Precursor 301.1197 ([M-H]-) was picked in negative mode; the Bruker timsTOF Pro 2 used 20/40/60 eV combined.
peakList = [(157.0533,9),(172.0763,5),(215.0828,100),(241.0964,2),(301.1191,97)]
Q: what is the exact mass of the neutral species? 302.1267
Formula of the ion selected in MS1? C16H17N2O4-
Fragment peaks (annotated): 215.0828 C12H11N2O2-; 172.0763 C11H10NO-; 157.0533 C10H7NO-
Any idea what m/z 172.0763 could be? C11H10NO-
Lost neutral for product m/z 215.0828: C4H6O2
Formula: C16H18N2O4
Unsaturation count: 9
Structural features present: carboxylic acid; amide; methoxy; benzene ring; pyridine
Predicted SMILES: COc1ccc2cc(C(=O)NC(C)CC(=O)O)c(C)nc2c1
